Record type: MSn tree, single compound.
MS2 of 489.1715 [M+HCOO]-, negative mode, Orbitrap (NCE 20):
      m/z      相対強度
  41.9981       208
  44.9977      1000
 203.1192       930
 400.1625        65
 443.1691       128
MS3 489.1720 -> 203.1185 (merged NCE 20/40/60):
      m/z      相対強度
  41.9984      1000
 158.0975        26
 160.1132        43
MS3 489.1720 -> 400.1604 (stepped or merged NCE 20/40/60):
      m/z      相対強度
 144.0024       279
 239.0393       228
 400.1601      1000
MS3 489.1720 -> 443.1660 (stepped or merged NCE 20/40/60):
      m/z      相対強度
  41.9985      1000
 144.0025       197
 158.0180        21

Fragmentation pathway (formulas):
C24H27ClFN4O4- -(C12H12ClFN2O3)-> C12H15N2O-
C24H27ClFN4O4- -(C2H3NO3)-> C22H24ClFN3O-
C24H27ClFN4O4- -(CH2O2)-> C23H25ClFN4O2-
{"formula": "C23H26ClFN4O2", "smiles": "NC(=O)C1(c2ccccc2)CCN(C(=O)NC2CCN(c3ccc(Cl)c(F)c3)C2)CC1"}
